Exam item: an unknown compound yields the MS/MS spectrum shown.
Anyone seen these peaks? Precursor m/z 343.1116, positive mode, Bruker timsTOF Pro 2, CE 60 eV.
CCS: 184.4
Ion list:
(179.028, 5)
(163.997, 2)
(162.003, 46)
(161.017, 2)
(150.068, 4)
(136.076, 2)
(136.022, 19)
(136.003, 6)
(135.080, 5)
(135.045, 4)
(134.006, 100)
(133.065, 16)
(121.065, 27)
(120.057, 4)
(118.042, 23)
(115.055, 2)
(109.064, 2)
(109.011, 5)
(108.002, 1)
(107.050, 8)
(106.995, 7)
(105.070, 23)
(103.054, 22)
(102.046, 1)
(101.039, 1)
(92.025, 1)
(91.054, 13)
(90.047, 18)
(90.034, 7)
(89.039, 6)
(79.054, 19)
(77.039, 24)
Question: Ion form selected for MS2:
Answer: [M+H]+
Question: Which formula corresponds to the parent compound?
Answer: C18H18N2O3S
Question: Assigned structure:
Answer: COCC(NC(=O)c1ccc2ncsc2c1)c1cccc(OC)c1
